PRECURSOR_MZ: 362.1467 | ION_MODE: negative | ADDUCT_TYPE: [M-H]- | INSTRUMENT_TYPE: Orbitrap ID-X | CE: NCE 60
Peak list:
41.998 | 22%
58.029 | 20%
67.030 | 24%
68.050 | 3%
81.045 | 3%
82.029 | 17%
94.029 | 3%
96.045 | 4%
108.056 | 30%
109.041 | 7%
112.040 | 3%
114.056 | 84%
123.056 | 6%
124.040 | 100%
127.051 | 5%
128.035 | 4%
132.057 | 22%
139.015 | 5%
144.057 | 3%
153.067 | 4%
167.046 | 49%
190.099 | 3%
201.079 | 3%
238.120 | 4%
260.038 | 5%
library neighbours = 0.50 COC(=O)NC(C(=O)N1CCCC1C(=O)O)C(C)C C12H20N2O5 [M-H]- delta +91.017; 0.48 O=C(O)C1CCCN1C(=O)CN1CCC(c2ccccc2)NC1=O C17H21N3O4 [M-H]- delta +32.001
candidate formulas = C16H29NO4S2 (+0.5 ppm), C16H21N5O5 (-0.8 ppm), C12H17F4N9 (-0.9 ppm), C11H22ClN9O3 (+1.6 ppm), C9H27ClN7O4P (-3.0 ppm); 34 CHNOPSFCl formulas within 5 ppm
formula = C16H21N5O5
fragments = 167.046 C7H7N2O3-; 124.040 C6H6NO2-; 114.056 C5H8NO2-; 108.056 C5H6N3-; 67.030 C3H3N2-
name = Pglu-his-pro
smiles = O=C1CCC(C(=O)NC(Cc2cnc[nH]2)C(=O)N2CCCC2C(=O)O)N1
